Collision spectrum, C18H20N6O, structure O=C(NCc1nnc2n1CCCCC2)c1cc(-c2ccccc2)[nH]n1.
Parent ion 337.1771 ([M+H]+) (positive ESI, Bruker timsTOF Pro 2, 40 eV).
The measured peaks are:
above 30% of base peak: [150.103 [C8H12N3+] 167.130 [C8H15N4+] 171.056 [C10H7N2O+]]
5-30%: [96.056 [C4H6N3+] 138.103 [C7H12N3+]]
below 5%: [96.081 337.177 [C18H21N6O+]]
